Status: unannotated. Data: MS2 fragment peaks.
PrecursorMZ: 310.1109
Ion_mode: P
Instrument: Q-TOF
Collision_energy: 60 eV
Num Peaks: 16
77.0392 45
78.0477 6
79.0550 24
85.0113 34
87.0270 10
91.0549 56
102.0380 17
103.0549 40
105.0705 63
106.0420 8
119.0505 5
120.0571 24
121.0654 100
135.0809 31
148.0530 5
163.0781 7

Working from [M+H]+: M = 310.1109 - 1.0073 = 309.1036 Da.
There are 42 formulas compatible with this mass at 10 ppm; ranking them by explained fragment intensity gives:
C15H19NO4S +0.5 ppm, 100%
C9H20N5O3PS +3.8 ppm, 100%
C8H16FN7O3S +5.5 ppm, 100%
C11H15N7O2S +9.2 ppm, 100%
Equal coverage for C15H19NO4S and C11H15N7O2S in the MS/MS; the formula we report is C15H19NO4S (+0.5 ppm, RDBE 7).
The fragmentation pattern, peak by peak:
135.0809 C9H11O+, loss of C6H9NO3S
121.0654 C8H9O+, loss of C7H11NO3S
120.0571 C8H8O+, loss of C7H12NO3S
105.0705 C8H9+, loss of C7H11NO4S
103.0549 C8H7+, loss of C7H13NO4S
91.0549 C7H7+, loss of C8H13NO4S; benzyl/tropylium
85.0113 C4H5S+, loss of C11H15NO4
79.0550 C6H7+, loss of C9H13NO4S
77.0392 C6H5+, loss of C9H15NO4S; phenyl
The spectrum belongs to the C15H19NO4S compound COc1cccc(CCC(=O)NC2(C(=O)O)CCSC2)c1.
